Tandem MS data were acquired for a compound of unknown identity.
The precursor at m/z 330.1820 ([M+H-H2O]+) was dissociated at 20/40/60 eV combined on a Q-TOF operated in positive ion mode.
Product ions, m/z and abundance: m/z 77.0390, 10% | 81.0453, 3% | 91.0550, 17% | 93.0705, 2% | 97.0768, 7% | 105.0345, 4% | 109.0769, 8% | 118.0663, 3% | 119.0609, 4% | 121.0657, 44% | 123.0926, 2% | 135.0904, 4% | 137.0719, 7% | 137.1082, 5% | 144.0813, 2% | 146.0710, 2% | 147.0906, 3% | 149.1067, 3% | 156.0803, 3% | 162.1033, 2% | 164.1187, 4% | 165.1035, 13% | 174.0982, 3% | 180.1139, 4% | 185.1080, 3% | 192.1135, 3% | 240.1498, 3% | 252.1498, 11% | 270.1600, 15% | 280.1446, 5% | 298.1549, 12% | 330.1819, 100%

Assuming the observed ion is [M+H-H2O]+, M is 330.1820 + 17.0033 = 347.1853 Da.
Accurate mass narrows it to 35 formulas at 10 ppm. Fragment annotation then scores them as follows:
C15H26FN3O5 -1.0 ppm, 90%
C18H25N3O4 +2.3 ppm, 97%
C12H26N7O3P +5.2 ppm, 94%
C11H22FN9O3 +6.7 ppm, 93%
C13H23F2N7O2 -8.2 ppm, 89%
Chosen: C18H25N3O4. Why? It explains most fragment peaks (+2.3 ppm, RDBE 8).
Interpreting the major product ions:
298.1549 C17H20N3O2+, loss of CH4O
270.1600 C16H20N3O+, loss of C2H4O2
165.1035 C9H13N2O+, loss of C9H11NO2
121.0657 C8H9O+, loss of C10H15N3O2
109.0769 C6H9N2+, loss of C12H15NO3
91.0550 C7H7+, loss of C11H17N3O3
77.0390 C6H5+, loss of C12H19N3O3; phenyl
In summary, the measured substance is CN(C)C(=O)N1CCN(C(=O)c2cccc3c2OCCO3)C(C)(C)C1, of composition C18H25N3O4.
